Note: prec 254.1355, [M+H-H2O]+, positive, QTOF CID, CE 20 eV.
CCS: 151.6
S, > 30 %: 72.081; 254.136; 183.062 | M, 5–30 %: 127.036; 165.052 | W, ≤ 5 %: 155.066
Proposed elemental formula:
C14H19F2NO2
Elucidated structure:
CC(C)(O)CNC(=O)CCCc1ccc(F)c(F)c1
